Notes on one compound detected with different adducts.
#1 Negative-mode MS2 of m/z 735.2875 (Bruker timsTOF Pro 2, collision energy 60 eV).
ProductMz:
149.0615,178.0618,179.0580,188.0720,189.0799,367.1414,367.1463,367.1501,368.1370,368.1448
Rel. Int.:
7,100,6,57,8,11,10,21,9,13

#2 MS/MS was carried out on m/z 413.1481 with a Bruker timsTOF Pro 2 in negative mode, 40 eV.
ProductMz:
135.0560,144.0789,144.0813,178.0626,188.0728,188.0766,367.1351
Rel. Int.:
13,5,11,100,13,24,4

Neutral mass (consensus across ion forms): 368.1474 from 735.2875 as [2M-H]-; 368.1499 from 413.1481 as [M+HCOO]-
FORMULA	C19H20N4O4
FRAGMENTS	from the [M+HCOO]- precursor, 188.0728 C11H10NO2-, 178.0626 C8H8N3O2-, 144.0813 C10H10N-, 135.0560 C7H7N2O-
SMILES	Cc1cc(C)cc(C(=O)NCC(=O)Nc2cc(C(N)=O)cc(C(N)=O)c2)c1
